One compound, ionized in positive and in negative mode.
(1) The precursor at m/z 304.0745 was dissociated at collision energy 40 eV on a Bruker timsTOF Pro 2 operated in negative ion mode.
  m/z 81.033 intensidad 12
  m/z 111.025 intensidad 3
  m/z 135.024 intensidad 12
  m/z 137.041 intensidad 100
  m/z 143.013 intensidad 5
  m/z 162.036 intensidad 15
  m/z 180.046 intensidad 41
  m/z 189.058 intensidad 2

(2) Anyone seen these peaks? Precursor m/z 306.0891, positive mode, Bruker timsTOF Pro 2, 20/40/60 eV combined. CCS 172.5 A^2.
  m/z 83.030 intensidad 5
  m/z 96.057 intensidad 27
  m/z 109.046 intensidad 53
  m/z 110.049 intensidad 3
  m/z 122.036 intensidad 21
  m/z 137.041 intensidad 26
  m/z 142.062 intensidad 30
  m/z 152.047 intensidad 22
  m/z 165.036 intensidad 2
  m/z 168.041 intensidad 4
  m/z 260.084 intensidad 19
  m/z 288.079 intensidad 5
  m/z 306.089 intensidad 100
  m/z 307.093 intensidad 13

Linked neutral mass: 305.0818 from 304.0745 as [M-H]-; 305.0818 from 306.0891 as [M+H]+
Chemical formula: C14H12FN3O4
Assign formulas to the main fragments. from the [M-H]- precursor, 180.046 C9H7FNO2-, 162.036 C9H5FNO-, 143.013 C9H3O2-, 137.041 C8H6FO-
Canonical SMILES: O=C(O)Cn1ccc(NC(=O)C2Cc3cc(F)ccc3O2)n1
